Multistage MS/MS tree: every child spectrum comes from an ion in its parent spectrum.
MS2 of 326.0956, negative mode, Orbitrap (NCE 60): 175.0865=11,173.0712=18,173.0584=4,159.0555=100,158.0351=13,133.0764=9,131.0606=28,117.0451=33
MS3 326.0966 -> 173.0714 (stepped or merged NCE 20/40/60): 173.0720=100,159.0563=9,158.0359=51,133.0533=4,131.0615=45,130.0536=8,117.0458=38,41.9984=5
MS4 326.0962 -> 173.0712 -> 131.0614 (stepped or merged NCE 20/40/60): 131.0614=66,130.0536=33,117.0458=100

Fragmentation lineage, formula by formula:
C17H16N3O2S- -(C7H7NOS)-> C10H9N2O- -(C2H2O)-> C8H7N2-
adduct: [M-H]-
formula: C17H17N3O2S
smiles: C(C)(=O)Nc1ccc(C2=NN(C(C)=O)C(c3cccs3)C2)cc1
